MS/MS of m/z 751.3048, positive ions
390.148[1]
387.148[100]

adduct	[2M+Na]+
formula	C17H24N4O3S
instrument	Bruker timsTOF Pro 2
collision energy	stepped 20/40/60 eV
ccs	268.2
